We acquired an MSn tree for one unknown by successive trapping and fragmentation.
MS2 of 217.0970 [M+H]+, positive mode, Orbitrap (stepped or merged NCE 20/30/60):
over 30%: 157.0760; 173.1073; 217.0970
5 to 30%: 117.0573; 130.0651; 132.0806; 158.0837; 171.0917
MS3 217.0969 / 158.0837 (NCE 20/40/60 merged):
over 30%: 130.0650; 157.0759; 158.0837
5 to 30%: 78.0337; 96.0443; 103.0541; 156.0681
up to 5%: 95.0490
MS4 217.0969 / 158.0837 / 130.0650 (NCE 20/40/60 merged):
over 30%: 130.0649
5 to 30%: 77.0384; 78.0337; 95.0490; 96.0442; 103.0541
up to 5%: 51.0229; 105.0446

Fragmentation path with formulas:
C12H13N2O2+, minus C2H3O2 gives C10H10N2+, minus CH2N gives C9H8N+
{"formula": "C12H12N2O2", "smiles": "Cc1cc(C(=O)O)c(C)n1-c1cccnc1"}
